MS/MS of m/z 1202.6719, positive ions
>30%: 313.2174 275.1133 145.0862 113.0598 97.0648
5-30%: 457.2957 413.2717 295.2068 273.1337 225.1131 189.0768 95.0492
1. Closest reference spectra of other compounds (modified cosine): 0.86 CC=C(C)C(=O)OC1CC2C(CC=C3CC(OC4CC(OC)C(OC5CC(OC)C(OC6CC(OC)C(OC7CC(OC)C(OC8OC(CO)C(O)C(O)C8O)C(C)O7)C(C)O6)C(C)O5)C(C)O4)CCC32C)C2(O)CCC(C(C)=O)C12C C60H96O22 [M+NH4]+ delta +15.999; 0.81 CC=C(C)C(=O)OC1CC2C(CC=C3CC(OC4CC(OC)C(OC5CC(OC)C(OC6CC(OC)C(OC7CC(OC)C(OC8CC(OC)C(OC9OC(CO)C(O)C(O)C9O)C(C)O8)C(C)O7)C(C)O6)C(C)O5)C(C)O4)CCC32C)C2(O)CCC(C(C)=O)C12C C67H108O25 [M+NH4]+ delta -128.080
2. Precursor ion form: [M+NH4]+
3. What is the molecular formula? C60H96O23
4. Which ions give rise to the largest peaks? 457.2957 C28H41O5+, 313.2174 C21H29O2+, 275.1133 C12H19O7+, 273.1337 C13H21O6+, 189.0768 C8H13O5+, 113.0598 C6H9O2+, 97.0648 C6H9O+, 95.0492 C6H7O+
5. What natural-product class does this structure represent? Terpenoids / Steroids / Pregnane steroids
6. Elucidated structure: C1(O)C(CO)OC(OC2C(C)OC(OC3C(C)OC(OC4C(C)OC(OC5C(C)OC(OC6CCC7(C)C(=CCC8C7CC(OC(=O)C(C)=CC)C7(C)C(C(C)=O)CCC87O)C6)CC5OC)CC4OC)C(O)C3OC)CC2OC)C(O)C1O
7. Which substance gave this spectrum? Hoodigoside G
8. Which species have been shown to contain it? Hoodia gordonii
9. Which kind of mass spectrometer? Orbitrap ID-X
10. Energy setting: NCE 15%
